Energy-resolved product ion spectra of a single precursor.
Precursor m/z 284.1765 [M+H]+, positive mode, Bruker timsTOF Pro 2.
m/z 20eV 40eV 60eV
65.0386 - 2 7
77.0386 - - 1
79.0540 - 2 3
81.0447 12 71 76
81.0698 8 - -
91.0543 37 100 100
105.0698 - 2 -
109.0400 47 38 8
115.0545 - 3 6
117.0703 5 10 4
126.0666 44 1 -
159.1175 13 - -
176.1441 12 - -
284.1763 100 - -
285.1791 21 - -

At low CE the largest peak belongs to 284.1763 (C17H22N3O+); by high CE, 91.0543 (C7H7+) is largest.
FORMULA: C17H21N3O
SMILES: O=C(Cc1ccn[nH]1)NCC1(Cc2ccccc2)CCC1
NAME: N-[(1-benzylcyclobutyl)methyl]-2-(1H-pyrazol-5-yl)acetamide
